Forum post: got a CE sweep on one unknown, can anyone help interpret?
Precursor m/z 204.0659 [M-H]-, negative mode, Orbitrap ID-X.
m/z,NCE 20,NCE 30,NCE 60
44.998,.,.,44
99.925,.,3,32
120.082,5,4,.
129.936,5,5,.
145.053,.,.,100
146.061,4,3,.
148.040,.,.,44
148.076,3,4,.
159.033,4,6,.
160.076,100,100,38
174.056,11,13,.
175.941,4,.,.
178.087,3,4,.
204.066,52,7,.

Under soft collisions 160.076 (C10H10NO-) leads; under hard collisions 145.053 (C9H7NO-) leads.
{"fragments": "174.056 C10H8NO2-, 160.076 C10H10NO-, 148.040 C8H6NO2-, 145.053 C9H7NO-, 44.998 CHO2-", "formula": "C11H11NO3", "smiles": "CN1C(=O)CCc2ccc(C(=O)O)cc21"}
